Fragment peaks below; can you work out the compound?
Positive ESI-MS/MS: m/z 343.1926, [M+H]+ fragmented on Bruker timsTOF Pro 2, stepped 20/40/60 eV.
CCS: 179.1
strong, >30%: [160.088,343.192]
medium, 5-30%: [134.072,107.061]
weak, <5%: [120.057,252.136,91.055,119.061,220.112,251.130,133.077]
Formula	C22H22N4
Smiles	Cc1cc(C)n2cc(CNc3ccccc3Cc3ccccc3)nc2n1
